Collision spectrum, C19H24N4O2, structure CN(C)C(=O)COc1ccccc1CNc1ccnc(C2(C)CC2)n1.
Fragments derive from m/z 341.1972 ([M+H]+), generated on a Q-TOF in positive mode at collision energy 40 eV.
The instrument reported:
- S [> 30 %]: 86.061 [C4H8NO+] / 121.065 [C8H9O+]
- M [5–30 %]: 91.055 [C7H7+] / 93.070 [C7H9+] / 148.087 [C8H10N3+] / 164.107 [C10H14NO+] / 192.102 [C11H14NO2+] / 240.113 [C14H14N3O+] / 255.137
- W [≤ 5 %]: 150.103 [C8H12N3+] / 173.072 [C10H9N2O+] / 254.129 [C15H16N3O+]
